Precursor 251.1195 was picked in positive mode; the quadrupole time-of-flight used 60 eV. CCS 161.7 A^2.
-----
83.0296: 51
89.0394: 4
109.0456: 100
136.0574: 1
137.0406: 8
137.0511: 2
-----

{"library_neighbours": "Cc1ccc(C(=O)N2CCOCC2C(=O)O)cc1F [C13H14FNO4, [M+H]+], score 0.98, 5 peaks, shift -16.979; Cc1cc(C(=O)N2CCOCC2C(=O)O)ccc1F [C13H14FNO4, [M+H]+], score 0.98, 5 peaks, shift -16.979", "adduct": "[M+H]+", "candidate_formulas": "C13H15FN2O2 (+1.9 ppm), C16H14N2O (+6.4 ppm), C6H12F2N8O (+8.0 ppm); 13 CHNOPSFCl formulas within 10 ppm", "formula": "C13H15FN2O2", "smiles": "Cc1cc(C(=O)NC2CCC(=O)NC2)ccc1F"}
